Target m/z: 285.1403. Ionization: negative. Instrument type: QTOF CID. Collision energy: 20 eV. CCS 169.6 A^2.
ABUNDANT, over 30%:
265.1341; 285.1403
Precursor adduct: [M-H]-. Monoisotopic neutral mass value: 286.1481. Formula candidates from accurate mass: C17H19FN2O (-2.0 ppm), C9H21ClF2N6 (-3.0 ppm), C12H22N4O2S (+4.3 ppm), C7H20F2N8S (-8.4 ppm), C16H24ClFO (-8.4 ppm); 22 CHNOPSFCl formulas within 10 ppm. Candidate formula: C17H19FN2O. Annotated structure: O=C(c1ccc(-c2ccccc2)[nH]1)N1CCCC(CF)C1.
